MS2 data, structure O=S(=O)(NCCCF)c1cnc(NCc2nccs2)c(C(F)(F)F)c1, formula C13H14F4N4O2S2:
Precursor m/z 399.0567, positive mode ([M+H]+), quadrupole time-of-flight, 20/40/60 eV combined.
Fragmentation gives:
```
399.0572 (100) (C13H15F4N4O2S2+)
98.0066 (91)
379.0516 (15) (C13H14F3N4O2S2+)
359.0450 (3) (C13H13F2N4O2S2+)
260.0473 (3)
331.0258 (2)
```
